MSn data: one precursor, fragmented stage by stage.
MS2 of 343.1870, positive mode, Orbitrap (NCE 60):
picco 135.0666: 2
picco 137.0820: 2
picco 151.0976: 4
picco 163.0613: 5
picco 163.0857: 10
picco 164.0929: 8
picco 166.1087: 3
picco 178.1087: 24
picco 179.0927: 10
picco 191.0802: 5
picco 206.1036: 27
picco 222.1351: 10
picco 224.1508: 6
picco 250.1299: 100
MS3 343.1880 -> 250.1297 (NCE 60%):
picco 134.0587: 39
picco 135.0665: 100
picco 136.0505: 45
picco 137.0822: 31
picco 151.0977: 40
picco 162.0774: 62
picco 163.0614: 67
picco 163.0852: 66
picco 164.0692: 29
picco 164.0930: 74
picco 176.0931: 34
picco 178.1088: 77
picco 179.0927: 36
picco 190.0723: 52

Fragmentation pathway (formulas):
C17H23N6O2+ -(C6H7N)-> C11H16N5O2+
- Adduct: [M+H]+
- Write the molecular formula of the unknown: C17H22N6O2
- SMILES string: CN(C)c1nc(N2CCOCC2)ncc1NC(=O)Nc1ccccc1
